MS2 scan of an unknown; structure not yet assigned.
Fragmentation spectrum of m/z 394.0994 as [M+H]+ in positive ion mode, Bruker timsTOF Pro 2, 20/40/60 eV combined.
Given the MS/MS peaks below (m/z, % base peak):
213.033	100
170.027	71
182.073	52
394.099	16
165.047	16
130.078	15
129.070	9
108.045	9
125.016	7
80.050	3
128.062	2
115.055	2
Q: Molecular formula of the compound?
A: C18H20ClN3O3S
Q: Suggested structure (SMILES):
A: CS(=O)(=O)c1cccnc1CNC(=O)N1CCC(c2cccc(Cl)c2)C1
